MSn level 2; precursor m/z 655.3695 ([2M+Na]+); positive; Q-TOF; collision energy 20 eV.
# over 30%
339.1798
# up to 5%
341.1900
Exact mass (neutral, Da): 316.1899. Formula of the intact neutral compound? C17H24N4O2. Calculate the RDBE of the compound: 8.
